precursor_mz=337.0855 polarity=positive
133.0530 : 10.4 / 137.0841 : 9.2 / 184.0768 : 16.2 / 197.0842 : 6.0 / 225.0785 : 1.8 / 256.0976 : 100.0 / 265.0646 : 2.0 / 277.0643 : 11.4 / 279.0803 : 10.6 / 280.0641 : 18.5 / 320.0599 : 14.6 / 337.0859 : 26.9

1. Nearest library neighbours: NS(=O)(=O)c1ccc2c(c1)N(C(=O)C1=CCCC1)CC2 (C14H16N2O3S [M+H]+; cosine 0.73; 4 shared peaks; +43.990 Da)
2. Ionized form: [M+H]+
3. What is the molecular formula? C15H16N2O5S
4. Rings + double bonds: 9
5. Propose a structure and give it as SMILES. COCC(=O)Nc1ccc(Oc2ccc(S(N)(=O)=O)cc2)cc1
6. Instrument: Bruker timsTOF Pro 2
7. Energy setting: 20 eV
8. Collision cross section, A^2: 190.0
